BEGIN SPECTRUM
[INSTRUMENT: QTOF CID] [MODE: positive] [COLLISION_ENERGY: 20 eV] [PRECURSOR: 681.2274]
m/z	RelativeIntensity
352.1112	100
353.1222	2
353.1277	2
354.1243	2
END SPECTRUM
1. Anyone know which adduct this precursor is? [2M+Na]+
2. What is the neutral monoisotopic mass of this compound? 329.1198
3. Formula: C17H19N3O2S
4. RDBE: 10
